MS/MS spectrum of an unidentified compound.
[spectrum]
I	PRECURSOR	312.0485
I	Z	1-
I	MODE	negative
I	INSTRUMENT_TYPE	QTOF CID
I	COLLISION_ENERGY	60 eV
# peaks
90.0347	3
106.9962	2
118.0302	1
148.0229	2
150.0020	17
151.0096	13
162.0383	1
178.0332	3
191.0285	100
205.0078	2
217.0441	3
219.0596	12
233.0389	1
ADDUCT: [M-H]-
NEUTRAL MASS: 313.0555
PRECURSOR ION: C12H14N3O3S2-
FRAGMENTS: 219.0596 C11H11N2OS-, 191.0285 C9H7N2OS-
FORMULA: C12H15N3O3S2
RDBE: 7
GROUPS: sulfonamide, thiophene, pyrimidine
SMILES: CNS(=O)(=O)Cc1nc2sc3c(c2c(=O)[nH]1)CCCC3
